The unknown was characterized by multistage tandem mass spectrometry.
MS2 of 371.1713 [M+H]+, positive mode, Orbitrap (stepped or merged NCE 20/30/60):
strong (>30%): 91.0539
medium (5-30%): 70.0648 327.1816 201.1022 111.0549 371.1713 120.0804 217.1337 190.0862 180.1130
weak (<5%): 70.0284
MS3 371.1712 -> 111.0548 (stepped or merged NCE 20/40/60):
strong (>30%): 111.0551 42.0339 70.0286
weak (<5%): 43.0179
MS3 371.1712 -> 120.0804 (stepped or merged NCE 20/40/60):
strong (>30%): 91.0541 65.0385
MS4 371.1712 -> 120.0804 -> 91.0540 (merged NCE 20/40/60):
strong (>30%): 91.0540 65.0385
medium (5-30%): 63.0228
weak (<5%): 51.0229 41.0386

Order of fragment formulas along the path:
C19H23N4O4+ -(C14H16N2O3)-> C5H7N2O+
C19H23N4O4+ -(C11H13N3O4)-> C8H10N+ -(CH3N)-> C7H7+
FORMULA	C19H22N4O4
SMILES	Cc1nccc(OC2CCN(C(=O)CNC(=O)OCc3ccccc3)C2)n1
